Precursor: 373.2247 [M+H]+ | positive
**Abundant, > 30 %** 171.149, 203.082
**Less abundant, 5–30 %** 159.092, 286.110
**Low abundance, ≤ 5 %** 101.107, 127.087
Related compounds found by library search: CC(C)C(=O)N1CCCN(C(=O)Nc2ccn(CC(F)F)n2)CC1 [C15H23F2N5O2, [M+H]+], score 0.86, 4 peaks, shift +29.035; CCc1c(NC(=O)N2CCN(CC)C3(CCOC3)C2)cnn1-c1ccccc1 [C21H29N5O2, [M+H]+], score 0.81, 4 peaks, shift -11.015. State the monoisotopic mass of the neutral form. 372.2161. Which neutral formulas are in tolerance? C14H34Cl2N6O (+0.8 ppm), C18H33N2O4P (-1.0 ppm), C20H28N4O3 (+3.4 ppm), C18H30F2N4S (+4.0 ppm); 24 CHNOPSFCl formulas within 5 ppm. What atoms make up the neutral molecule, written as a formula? C20H28N4O3. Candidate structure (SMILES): O=C1CCCN1c1ccccc1NC(=O)N1CCCN(C(=O)C(C)C)CC1. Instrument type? Orbitrap ID-X. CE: 20% (normalized).
